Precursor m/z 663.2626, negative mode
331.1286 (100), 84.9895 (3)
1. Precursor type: [2M-H]-
2. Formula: C15H19F3N2O3
3. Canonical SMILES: C(=O)(O)CNC1(C)CCN(Cc2ccc(OC(F)(F)F)cc2)C1
4. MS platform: Bruker timsTOF Pro 2
5. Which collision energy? 60 eV
6. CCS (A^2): 249.3
